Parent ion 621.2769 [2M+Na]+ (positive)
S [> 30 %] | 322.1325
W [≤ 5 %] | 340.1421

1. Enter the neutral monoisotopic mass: 299.1434
2. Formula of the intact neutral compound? C17H18FN3O
3. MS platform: Bruker timsTOF Pro 2
4. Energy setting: 40 eV
5. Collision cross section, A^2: 289.8
